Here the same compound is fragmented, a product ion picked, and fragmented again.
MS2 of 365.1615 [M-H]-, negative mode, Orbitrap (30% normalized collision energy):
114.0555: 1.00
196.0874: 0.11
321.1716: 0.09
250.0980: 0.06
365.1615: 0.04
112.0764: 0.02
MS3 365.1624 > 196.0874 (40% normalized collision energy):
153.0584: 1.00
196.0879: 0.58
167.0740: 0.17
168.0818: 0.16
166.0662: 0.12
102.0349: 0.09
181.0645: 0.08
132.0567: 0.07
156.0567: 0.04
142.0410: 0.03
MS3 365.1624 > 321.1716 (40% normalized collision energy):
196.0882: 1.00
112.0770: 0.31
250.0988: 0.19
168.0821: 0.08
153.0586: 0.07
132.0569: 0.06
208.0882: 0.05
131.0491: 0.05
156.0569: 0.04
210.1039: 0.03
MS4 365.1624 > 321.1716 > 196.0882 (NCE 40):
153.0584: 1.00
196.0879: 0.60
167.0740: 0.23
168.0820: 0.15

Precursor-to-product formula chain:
C20H21N4O3- -(C8H11NO3)-> C12H10N3-
C20H21N4O3- -(CO2)-> C19H21N4O- -(C7H11NO)-> C12H10N3-
Question: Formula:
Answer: C20H22N4O3
Question: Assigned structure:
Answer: Cc1nc2c3ccccc3nn2c(C)c1CCC(=O)N1CCCC1C(=O)O
